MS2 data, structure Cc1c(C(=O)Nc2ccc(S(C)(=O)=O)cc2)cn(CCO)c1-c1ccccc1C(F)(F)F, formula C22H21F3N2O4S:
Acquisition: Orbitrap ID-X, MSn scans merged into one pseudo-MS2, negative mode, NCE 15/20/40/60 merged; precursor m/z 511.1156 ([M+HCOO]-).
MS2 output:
ABUNDANT (> 30 %)	465.1084 [C22H20F3N2O4S-]; 170.0276 [C7H8NO2S-]; 68.9954 [CF3-]; 91.0425 [C6H5N-]; 365.0952; 107.0374; 286.1103; 155.0042 [C6H5NO2S-]
